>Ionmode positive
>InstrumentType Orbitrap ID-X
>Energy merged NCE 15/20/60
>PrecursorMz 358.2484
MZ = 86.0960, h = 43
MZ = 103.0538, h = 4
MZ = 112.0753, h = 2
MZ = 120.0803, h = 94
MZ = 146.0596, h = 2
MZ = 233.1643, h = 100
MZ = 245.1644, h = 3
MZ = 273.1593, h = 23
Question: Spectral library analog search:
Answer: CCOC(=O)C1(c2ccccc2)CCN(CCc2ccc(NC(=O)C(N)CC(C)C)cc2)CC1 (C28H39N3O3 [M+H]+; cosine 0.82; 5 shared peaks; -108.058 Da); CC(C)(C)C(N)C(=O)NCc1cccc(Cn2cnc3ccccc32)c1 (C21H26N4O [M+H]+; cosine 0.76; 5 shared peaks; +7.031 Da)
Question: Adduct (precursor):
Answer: [M+H]+
Question: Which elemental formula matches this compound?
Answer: C21H31N3O2
Question: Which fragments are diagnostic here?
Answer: 120.0803 = phenylalanine immonium
Question: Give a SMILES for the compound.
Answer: C1CCCCC1NC(=O)NC(Cc1ccccc1)C(=O)N1CCCCC1
